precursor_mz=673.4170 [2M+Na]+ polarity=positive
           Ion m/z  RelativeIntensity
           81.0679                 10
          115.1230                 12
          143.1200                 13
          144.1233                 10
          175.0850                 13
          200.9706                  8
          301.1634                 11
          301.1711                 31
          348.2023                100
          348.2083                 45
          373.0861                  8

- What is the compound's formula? C20H27N3O
- What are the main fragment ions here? 348.2023 C20H27N3NaO+, 175.0850 C8H12N2NaO+
- Can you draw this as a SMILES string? Cc1nn(C)c(C)c1CC(=O)N1CCCCC1Cc1ccccc1
- Can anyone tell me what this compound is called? 1-(2-benzylpiperidin-1-yl)-2-(1,3,5-trimethyl-1H-pyrazol-4-yl)ethan-1-one
- Instrument: Bruker timsTOF Pro 2
- Which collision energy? stepped 20/40/60 eV
- CCS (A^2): 249.4
